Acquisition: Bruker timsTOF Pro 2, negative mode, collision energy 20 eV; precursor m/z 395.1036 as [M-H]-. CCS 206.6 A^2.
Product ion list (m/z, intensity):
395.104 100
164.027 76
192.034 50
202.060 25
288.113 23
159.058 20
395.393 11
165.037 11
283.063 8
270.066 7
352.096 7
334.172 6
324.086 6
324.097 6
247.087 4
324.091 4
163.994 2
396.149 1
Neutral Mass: 396.1102
Precursor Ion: C19H16ClN6O2-
Fragments: 352.096 C18H15ClN5O-; 324.091 C18H15ClN3O-; 288.113 C18H14N3O-; 270.066 C17H8N3O-; 202.060 C10H8N3O2-; 192.034 C9H7ClN3-
Neutral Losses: CHNO (isocyanic acid) to 352.096
Formula: C19H17ClN6O2
Rdbe: 14
Groups: amide; urea; benzene ring; aryl chloride
Smiles: Cc1c(C(=O)Nc2ccc3c(c2)N(C(N)=O)CC3)nnn1-c1ccccc1Cl
